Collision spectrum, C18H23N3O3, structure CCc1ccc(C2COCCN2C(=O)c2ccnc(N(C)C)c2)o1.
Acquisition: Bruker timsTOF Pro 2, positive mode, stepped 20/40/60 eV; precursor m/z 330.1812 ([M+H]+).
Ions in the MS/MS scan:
mass/charge | INTENSITY | Annotation
---: | ---: | ---:
330.182 | 100 | C18H24N3O3+
192.114 | 17 | C10H14N3O+
178.098 | 2 | C9H12N3O+
164.119 | 3 | C9H14N3+
149.108 | 10 | C9H13N2+
149.073 | 9 | C8H9N2O+
148.087 | 5 | C8H10N3+
136.100 | 45 | C8H12N2+
122.084 | 29 | C7H10N2+
121.076 | 14 | C7H9N2+
108.068 | 3 | 
107.073 | 4 | C7H9N+
107.060 | 5 | C6H7N2+
94.065 | 9 | C6H8N+
93.057 | 2 | C6H7N+
80.049 | 5 | C5H6N+
CCS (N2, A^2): 181.5
